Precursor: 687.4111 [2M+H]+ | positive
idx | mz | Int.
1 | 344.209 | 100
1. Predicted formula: C18H25N5O2
2. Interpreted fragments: 344.209 C18H26N5O2+
3. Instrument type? Bruker timsTOF Pro 2
4. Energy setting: 40 eV
5. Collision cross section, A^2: 263.0
